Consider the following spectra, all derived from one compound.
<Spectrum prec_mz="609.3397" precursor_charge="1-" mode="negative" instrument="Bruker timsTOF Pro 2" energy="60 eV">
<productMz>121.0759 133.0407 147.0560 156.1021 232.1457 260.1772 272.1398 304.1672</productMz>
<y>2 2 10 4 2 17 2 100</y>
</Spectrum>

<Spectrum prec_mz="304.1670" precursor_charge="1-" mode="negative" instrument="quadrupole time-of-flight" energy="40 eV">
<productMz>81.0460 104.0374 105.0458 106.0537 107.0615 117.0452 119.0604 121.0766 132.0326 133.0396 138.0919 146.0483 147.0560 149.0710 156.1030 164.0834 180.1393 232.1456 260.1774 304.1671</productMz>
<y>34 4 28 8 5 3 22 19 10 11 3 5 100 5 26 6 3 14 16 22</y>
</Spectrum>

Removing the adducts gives 305.1735 from 609.3397 as [2M-H]-; 305.1743 from 304.1670 as [M-H]-.
Formula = C16H23N3O3
Fragments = from the [2M-H]- precursor, 304.1672 C16H22N3O3-; 260.1772 C15H22N3O-; 156.1021 C8H14NO2-; 147.0560 C8H7N2O-
Smiles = Cn1cncc1C1CC1C(=O)N1CCCC(CCC(=O)O)C1
